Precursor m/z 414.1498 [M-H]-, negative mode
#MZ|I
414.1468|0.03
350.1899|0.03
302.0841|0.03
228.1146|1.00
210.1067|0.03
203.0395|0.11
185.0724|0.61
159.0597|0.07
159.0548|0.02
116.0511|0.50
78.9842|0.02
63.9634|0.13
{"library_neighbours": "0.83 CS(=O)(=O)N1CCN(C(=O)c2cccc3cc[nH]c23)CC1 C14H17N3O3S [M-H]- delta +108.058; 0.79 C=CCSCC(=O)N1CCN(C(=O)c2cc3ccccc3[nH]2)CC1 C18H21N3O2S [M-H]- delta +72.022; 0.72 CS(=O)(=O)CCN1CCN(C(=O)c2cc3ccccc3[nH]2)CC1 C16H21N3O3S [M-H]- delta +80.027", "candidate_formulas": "C13H27ClFN7O3S (+0.5 ppm), C21H25N3O4S (+1.2 ppm), C14H22F5N7S (-1.6 ppm), C15H27ClF5NO4 (+5.3 ppm), C14H25ClF3N7S (+9.2 ppm); 142 CHNOPSFCl formulas within 10 ppm", "formula": "C21H25N3O4S", "fragments": "228.1146 C13H14N3O-; 185.0724 C11H9N2O-; 116.0511 C8H6N-; 63.9634 O2S-", "smiles": "O=C(c1cc2ccccc2[nH]1)N1CCN(C(=O)C2CC23CCS(=O)(=O)CC3)CC1", "instrument": "Bruker timsTOF Pro 2", "collision_energy": "40 eV", "ccs": "198.5"}
